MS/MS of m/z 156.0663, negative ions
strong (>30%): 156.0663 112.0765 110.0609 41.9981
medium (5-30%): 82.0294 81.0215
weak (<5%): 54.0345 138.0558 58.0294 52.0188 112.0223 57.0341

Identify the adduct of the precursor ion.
[M-H]-
Which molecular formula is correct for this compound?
C7H11NO3
Class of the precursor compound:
Pyrrolidines
Structure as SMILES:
O=C(O)CCC1CCC(=O)N1
What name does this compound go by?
3-(5-oxopyrrolidin-2-yl)propanoic acid
MS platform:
Orbitrap ID-X
Which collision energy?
merged NCE 20/30/60
